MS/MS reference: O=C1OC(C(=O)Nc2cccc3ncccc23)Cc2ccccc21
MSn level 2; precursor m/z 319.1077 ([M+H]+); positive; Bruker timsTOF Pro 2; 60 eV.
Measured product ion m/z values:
s [> 30 %] | 91.054 [C7H7+]; 116.050 [C8H6N+]; 128.050 [C9H6N+]; 129.058 [C9H7N+]; 145.076 [C9H9N2+]; 171.056 [C10H7N2O+]
m [5–30 %] | 77.039 [C6H5+]; 103.054 [C8H7+]; 117.057 [C8H7N+]; 119.050 [C8H7O+]; 131.049 [C9H7O+]; 144.068 [C9H8N2+]; 156.068 [C10H8N2+]; 255.092 [C18H11N2+]; 256.098; 271.087 [C18H11N2O+]
